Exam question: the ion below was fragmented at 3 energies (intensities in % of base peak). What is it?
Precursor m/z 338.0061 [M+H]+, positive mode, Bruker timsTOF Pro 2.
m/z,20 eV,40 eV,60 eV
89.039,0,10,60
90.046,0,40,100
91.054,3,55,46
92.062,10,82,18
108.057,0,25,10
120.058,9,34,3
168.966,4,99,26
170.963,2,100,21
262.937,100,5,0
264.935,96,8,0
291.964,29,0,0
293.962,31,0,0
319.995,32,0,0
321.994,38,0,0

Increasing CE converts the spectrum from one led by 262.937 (C8H8BrO3S+) to one led by 90.046 (C7H6+).
FRAGMENTS: 319.995 C11H15BrNO3S+, 291.964 C9H11BrNO3S+, 262.937 C8H8BrO3S+, 168.966 C7H6Br+, 120.058 C8H8O+, 92.062 C7H8+, 91.054 C7H7+, 90.046 C7H6+
FORMULA: C11H16BrNO4S
SMILES: COc1cc(C)c(Br)cc1S(=O)(=O)NCC(C)O
